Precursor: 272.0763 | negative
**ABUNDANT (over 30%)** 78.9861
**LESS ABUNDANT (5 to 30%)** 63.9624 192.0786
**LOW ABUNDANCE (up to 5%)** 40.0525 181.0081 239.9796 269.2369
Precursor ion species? [M-H]-
Formula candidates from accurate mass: C12H16FNO3S (+0.3 ppm), C13H9F2N5 (+3.6 ppm), C9H15ClF3N3O (-7.3 ppm), C11H19Cl2F2N (-9.8 ppm); 29 CHNOPSFCl formulas within 10 ppm
Molecular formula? C12H16FNO3S
Assign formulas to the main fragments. 78.9861 CH3O2S-; 63.9624 O2S-
Suggested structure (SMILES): c1ccc(F)cc1C(=O)NCC(C)(C)S(C)(=O)=O
Compound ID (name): 3-fluoro-N-(2-methanesulfonyl-2-methylpropyl)benzamide
Instrument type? Bruker timsTOF Pro 2
Energy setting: 40 eV
CCS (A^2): 169.5
